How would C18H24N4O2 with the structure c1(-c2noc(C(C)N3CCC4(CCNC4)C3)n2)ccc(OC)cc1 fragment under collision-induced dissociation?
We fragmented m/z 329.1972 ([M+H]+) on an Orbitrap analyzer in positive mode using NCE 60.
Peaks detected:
strong (>30%): 96.081 110.096
medium (5-30%): 56.049 72.081 108.081 122.096 124.112 153.139
weak (<5%): 58.065 82.065 94.065
